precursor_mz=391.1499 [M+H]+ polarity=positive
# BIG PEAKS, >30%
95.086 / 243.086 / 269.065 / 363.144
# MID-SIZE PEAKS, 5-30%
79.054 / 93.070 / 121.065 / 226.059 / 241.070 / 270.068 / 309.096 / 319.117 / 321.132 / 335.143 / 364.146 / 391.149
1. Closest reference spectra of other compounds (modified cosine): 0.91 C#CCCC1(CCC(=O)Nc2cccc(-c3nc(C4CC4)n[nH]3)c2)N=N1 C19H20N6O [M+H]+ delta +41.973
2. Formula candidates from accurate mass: C18H17F3N6O (+2.6 ppm), C23H22N2O2S (+6.2 ppm), C17H19FN6O4 (-6.6 ppm); 134 CHNOPSFCl formulas within 10 ppm
3. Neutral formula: C18H17F3N6O
4. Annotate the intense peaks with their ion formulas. 363.144 C18H18F3N4O+; 321.132 C16H16F3N4+; 269.065 C11H8F3N4O+; 243.086 C10H10F3N4+; 241.070 C10H8F3N4+; 226.059 C10H7F3N3+; 95.086 C7H11+; 93.070 C7H9+
5. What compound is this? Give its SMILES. C#CCCC1(CCC(=O)Nc2cc(-c3n[nH]c(C)n3)cc(C(F)(F)F)c2)N=N1
6. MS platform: Bruker timsTOF Pro 2
7. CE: 20 eV
8. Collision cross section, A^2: 193.5
